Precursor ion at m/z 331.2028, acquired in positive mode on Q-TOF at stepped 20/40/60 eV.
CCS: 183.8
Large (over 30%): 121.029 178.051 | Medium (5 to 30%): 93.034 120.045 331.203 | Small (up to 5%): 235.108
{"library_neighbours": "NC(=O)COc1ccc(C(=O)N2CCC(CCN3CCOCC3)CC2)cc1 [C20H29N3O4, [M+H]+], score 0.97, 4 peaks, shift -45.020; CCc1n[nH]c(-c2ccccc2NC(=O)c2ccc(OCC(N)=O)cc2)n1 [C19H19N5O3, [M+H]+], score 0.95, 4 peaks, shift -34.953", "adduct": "[M+H]+", "formula": "C19H26N2O3", "precursor_ion": "C19H27N2O3+", "fragments": "178.051 C9H8NO3+; 121.029 C7H5O2+; 120.045 C7H6NO+; 93.034 C6H5O+", "smiles": "C1CC1N(C(=O)c1ccc(OCC(N)=O)cc1)C1CCC(C)CC1"}
